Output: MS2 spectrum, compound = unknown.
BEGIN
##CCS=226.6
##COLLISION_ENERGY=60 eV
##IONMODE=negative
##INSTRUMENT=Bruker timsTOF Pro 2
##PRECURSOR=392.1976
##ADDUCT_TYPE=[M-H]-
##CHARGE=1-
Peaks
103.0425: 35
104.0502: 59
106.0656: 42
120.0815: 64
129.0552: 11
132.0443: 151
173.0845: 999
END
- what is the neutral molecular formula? C23H27N3O3
- Translate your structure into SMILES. C(c1ccc(NC(=O)C2CC2C(=O)O)cc1)N1CCN(c2cccc(C)c2)CC1
